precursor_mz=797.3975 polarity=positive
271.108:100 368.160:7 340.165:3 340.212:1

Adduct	[2M+H]+
Formula	C21H26N4O4
Groups	carboxylic acid; amide; benzene ring; pyrrolidine; pyrazole
Smiles	CNC(=O)C1CCCN1C(=O)c1ccc(-n2nc(C)c(CCC(=O)O)c2C)cc1
Name	3-(3,5-dimethyl-1-{4-[2-(methylcarbamoyl)pyrrolidine-1-carbonyl]phenyl}-1H-pyrazol-4-yl)propanoic acid
Instrument	Bruker timsTOF Pro 2
Collision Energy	60 eV
Ccs	273.9
